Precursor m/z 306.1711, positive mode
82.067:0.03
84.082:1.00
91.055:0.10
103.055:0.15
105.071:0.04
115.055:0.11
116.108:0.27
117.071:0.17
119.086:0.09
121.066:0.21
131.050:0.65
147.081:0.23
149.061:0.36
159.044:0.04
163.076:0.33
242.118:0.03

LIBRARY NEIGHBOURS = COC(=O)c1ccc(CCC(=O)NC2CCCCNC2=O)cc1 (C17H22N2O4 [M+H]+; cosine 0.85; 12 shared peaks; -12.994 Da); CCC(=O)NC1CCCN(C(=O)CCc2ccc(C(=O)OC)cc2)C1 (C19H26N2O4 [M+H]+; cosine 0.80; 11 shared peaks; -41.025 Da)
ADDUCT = [M+H]+
FORMULA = C17H23NO4
PRECURSOR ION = C17H24NO4+
SMILES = COC(=O)c1ccc(CCC(=O)N2CCC(OC)CC2)cc1
INSTRUMENT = Bruker timsTOF Pro 2
COLLISION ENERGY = 40 eV
CCS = 176.7
